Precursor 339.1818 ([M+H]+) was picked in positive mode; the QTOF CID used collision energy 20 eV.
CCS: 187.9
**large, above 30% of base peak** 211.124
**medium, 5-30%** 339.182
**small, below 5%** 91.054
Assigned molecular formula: C19H22N4O2
Annotate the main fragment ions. 211.124 C14H15N2+
What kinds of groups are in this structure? amide, lactam, benzene ring, pyrazole
Identify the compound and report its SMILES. c12cnn(Cc3ccccc3)c1CCCC2NC(=O)C1CCC(=O)N1
